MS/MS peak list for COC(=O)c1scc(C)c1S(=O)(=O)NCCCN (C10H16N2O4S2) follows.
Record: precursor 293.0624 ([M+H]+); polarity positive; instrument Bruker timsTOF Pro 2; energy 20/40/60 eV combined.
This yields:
Dominant (> 30 %): m/z 215.9792 [C7H6NO3S2+]	218.9789 [C7H7O4S2+]	244.0106 [C9H10NO3S2+]	293.0628 [C10H17N2O4S2+]
Intermediate (5–30 %): m/z 96.0037 [C5H4S+]	111.9985 [C5H4OS+]	123.9986 [C6H4OS+]	139.9936 [C6H4O2S+]	168.9420 [C6HO2S2+]	170.9578 [C6H3O2S2+]	185.9684 [C6H4NO2S2+]	188.9684 [C6H5O3S2+]	261.0369 [C9H13N2O3S2+]	276.0371 [C10H14NO4S2+]
Minor (≤ 5 %): m/z 97.0114 [C5H5S+]	248.0047 [C8H10NO4S2+]
CCS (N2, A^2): 163.0
